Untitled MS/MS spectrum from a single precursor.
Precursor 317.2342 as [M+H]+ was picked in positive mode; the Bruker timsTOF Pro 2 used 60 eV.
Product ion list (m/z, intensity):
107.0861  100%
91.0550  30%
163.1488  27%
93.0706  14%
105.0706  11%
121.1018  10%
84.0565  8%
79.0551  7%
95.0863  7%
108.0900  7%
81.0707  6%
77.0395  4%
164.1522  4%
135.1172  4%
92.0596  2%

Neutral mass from [M+H]+: 317.2342 - 1.0073 = 316.2269 Da.
formula_candidates=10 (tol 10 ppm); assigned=C18H28N4O; error=+1.9 ppm; rdbe=7
Going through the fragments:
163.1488 C12H19+, loss of C6H10N4O
135.1172 C10H15+, loss of C8H14N4O
121.1018 C9H13+, loss of C9H16N4O
107.0861 C8H11+, loss of C10H18N4O
84.0565 C3H6N3+, loss of C15H23NO
Give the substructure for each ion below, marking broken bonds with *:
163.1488 *C12CC3CC(C)(C1)CC(C)(C3)C2
84.0565 *c1nncn1C
Output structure C1C2CC3(C)CC1(C)CC(C(=O)N(C)Cc1nncn1C)(C2)C3, formula C18H28N4O.
